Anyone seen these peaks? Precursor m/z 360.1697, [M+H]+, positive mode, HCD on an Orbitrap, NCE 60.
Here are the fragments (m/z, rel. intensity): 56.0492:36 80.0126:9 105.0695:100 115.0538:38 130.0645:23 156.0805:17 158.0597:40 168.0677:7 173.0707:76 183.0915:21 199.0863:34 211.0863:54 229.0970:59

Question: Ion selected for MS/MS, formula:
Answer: C22H22N3O2+
Question: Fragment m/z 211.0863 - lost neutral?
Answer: C9H11NO
Question: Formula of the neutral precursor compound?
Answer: C22H21N3O2
Question: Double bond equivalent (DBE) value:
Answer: 14
Question: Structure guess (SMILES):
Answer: Cc1ccccc1CC(=O)N1CC(n2nc(-c3ccccc3)ccc2=O)C1
